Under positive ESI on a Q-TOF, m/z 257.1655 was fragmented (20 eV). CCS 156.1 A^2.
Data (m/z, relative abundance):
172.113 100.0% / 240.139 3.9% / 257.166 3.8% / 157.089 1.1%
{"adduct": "[M+H]+", "neutral_mass": "256.1576", "formula": "C16H20N2O", "smiles": "Cc1cccc2c(CCNC(=O)C3CC3)cn(C)c12"}
